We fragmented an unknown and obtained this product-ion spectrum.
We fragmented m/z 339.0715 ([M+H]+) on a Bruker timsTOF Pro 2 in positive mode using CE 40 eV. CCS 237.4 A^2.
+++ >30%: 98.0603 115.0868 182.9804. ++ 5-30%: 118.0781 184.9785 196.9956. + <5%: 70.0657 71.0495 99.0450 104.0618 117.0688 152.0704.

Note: [M+H]+ assumed; M = 339.0715 - 1.0073 = 338.0642 Da.
Allowing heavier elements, C15H19BrN2O2 fits at +3.6 ppm (RDBE 7).
Breaking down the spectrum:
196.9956 C9H10Br+, loss of C6H10N2O2
182.9804 C8H8Br+, loss of C7H12N2O2
118.0781 C9H10+, loss of C6H10BrN2O2
115.0868 C5H11N2O+, loss of C10H9BrO
98.0603 C5H8NO+, loss of C10H12BrNO
Substructure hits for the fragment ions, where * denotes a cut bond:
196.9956 *CCc1ccc(Br)c(C)c1
182.9804 *Cc1ccc(Br)c(C)c1
118.0781 *CCc1ccc(*)c(C)c1
115.0868 *NC1CCC(=O)NC1
This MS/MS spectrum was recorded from Cc1cc(CCC(=O)NC2CCC(=O)NC2)ccc1Br, which has the formula C15H19BrN2O2.
Any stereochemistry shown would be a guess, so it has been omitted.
